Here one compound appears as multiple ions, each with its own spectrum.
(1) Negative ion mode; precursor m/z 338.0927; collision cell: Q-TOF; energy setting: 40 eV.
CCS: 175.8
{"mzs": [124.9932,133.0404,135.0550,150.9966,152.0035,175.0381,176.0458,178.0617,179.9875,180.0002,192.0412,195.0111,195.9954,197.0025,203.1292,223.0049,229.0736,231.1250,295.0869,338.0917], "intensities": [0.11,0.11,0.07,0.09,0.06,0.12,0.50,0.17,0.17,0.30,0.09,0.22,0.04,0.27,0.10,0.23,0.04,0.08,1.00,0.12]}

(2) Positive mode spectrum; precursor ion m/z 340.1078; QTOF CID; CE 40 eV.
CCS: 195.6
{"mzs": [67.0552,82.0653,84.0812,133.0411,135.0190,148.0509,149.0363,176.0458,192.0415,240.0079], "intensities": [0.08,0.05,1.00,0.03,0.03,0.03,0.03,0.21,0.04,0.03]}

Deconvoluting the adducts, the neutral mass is 339.1000 from 338.0927 as [M-H]-, 339.1005 from 340.1078 as [M+H]+.
Formula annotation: C13H17N5O4S
Write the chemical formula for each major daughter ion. from the [M-H]- precursor, 295.0869 C12H15N4O3S-, 179.9875 C6H2N3O2S-, 178.0617 C8H8N3O2-
Putative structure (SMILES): Cn1c(=O)[nH]c(=O)c2cc(S(=O)(=O)NC(CN)C3CC3)cnc21
